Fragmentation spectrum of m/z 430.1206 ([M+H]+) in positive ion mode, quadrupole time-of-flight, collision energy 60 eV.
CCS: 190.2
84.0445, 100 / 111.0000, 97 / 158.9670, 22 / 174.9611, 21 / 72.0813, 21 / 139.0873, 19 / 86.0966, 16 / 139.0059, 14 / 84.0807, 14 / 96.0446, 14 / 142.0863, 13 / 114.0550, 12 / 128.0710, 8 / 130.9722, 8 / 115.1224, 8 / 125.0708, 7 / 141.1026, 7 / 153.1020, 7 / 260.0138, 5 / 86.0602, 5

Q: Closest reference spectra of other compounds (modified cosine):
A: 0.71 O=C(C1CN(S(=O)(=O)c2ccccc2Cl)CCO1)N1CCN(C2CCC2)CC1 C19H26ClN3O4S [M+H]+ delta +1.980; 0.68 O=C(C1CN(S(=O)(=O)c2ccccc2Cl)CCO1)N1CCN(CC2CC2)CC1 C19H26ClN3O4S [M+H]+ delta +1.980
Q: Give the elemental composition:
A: C18H24ClN3O5S
Q: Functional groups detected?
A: amide, lactam, sulfonamide, benzene ring, morpholine, aryl chloride
Q: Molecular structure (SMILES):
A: CCN1CCCN(C(=O)C2CN(S(=O)(=O)c3ccccc3Cl)CCO2)CC1=O
